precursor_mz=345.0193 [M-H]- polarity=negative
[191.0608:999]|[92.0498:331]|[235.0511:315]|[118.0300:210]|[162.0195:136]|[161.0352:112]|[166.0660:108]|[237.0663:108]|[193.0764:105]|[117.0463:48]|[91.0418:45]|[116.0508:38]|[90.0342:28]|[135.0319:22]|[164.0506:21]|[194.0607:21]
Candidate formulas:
C12H12Cl2F4N2O (+0.9 ppm), C15H10N2O6S (+1.8 ppm), C9H16F5O2PS2 (+4.7 ppm); 138 CHNOPSFCl formulas within 10 ppm
Elemental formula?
C15H10N2O6S
Peak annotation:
118.0300 C7H4NO-; 92.0498 C6H6N-
Identify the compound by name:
4-(1,3-dioxo-2,3-dihydro-1H-isoindole-5-sulfonamido)benzoic acid
Structure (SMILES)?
O=C(O)c1ccc(NS(=O)(=O)c2ccc3c(c2)C(=O)NC3=O)cc1
Instrument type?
Bruker timsTOF Pro 2
CE:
60 eV
Collision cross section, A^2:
175.1
